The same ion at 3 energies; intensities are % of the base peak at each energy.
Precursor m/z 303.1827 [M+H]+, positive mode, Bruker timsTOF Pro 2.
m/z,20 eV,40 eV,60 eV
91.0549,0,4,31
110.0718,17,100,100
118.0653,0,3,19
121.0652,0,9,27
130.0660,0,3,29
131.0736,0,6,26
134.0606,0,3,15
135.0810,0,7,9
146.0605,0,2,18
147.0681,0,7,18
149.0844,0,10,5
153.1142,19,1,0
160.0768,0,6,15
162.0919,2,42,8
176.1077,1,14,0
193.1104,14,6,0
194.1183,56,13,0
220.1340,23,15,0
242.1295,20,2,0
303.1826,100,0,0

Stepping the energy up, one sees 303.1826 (C16H23N4O2+) lose its lead to 110.0718 (C5H8N3+).
Fragments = 242.1295 C14H16N3O+; 220.1340 C13H18NO2+; 194.1183 C11H16NO2+; 193.1104 C9H13N4O+; 176.1077 C11H14NO+; 162.0919 C10H12NO+; 160.0768 C10H10NO+; 153.1142 C7H13N4+
Formula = C16H22N4O2
Smiles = n1[nH]c(C(C)N2CCOC(c3cccc(OC)c3)C2)nc1C
Name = 2-(3-methoxyphenyl)-4-[1-(3-methyl-1H-1,2,4-triazol-5-yl)ethyl]morpholine
